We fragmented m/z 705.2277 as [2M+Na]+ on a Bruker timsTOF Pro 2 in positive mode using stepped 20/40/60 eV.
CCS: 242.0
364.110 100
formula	C18H19N3O2S
rdbe	11
